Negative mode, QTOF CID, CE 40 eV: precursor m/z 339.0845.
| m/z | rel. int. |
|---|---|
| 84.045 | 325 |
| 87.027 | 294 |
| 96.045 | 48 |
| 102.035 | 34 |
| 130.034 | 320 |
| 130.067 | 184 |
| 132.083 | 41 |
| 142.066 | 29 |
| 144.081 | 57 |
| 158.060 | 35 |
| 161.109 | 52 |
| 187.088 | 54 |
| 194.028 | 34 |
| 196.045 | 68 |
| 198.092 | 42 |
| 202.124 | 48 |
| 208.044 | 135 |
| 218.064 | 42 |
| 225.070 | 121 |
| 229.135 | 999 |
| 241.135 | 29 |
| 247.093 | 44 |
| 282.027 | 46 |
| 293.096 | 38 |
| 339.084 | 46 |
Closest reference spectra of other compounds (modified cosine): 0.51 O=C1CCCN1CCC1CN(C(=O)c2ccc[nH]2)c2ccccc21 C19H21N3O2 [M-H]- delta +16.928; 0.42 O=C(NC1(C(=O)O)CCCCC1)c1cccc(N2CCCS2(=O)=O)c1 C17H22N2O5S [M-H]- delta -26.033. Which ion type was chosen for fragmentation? [M-H]-. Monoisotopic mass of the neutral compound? 340.0915. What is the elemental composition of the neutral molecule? C15H20N2O3S2. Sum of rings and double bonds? 7. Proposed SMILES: CNS(=O)(=O)c1cccc2c1CCN(C(=O)C1CCSC1)C2. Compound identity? N-methyl-2-(thiolane-3-carbonyl)-1,2,3,4-tetrahydroisoquinoline-5-sulfonamide.
